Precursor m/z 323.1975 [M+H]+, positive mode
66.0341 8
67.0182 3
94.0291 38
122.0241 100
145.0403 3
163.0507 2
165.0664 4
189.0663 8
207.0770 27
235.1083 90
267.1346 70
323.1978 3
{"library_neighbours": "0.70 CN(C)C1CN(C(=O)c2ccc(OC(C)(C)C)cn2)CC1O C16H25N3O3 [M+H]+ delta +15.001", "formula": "C17H26N2O4", "rdbe": "6", "smiles": "CCC(C)Oc1cc(C(=O)N2CCOCC2CCOC)ccn1", "instrument": "Bruker timsTOF Pro 2", "collision_energy": "stepped 20/40/60 eV", "ccs": "178.3"}
